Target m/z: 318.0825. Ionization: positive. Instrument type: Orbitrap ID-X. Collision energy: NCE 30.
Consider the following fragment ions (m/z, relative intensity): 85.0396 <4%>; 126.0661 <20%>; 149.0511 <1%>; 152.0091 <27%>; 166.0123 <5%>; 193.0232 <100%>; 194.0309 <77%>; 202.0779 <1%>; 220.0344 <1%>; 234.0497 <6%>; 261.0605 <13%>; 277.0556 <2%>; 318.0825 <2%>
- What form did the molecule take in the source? [M+H]+
- Deduce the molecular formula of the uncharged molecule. C14H12FN5OS
- Write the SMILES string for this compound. CC(=NNc1nc(-c2ccc(F)cc2)cs1)c1nonc1C
